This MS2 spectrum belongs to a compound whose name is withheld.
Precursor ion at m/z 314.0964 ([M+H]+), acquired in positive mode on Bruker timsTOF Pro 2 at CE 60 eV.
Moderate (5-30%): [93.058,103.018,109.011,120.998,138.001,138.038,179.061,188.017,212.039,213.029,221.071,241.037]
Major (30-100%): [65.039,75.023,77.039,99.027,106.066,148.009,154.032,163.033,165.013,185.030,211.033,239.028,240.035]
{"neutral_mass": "313.0885", "precursor_ion": "C16H16N3O2S+", "fragments": "240.035 C13H8N2OS+; 239.028 C13H7N2OS+; 148.009 C7H4N2S+", "diagnostic_ions": "77.039 = phenyl", "formula": "C16H15N3O2S", "rdbe": "11", "groups": "amide, benzene ring, thiophene, pyrimidine", "smiles": "CCc1cc2c(Oc3cccc(C(=O)NC)c3)ncnc2s1"}
